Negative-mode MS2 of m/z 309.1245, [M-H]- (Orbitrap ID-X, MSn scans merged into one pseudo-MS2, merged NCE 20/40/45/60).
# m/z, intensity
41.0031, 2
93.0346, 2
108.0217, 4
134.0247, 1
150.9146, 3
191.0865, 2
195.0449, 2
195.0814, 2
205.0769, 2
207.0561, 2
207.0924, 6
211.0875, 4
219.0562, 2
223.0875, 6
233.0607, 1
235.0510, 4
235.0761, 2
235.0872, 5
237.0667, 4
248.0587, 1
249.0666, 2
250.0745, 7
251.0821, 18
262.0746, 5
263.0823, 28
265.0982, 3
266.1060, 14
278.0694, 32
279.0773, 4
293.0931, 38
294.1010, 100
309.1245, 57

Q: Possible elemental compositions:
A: C18H18N2O3 (+0.1 ppm), C10H20ClFN6O2 (-0.8 ppm), C6H18F4N8S (+2.1 ppm), C13H19ClN6O (+2.9 ppm), C12H19N6O2P (+3.4 ppm); 19 CHNOPSFCl formulas within 5 ppm
Q: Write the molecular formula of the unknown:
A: C18H18N2O3
Q: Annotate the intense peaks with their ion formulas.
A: 294.1010 C17H14N2O3-; 293.0931 C17H13N2O3-; 278.0694 C16H10N2O3-; 263.0823 C16H11N2O2-; 251.0821 C15H11N2O2-
Q: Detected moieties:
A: phenol, methoxy, benzene ring, pyrazole
Q: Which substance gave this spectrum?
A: 5-methoxy-2-[4-(2-methoxyphenyl)-5-methyl-1H-pyrazol-3-yl]phenol
Q: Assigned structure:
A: COc1ccc(-c2n[nH]c(C)c2-c2ccccc2OC)c(O)c1
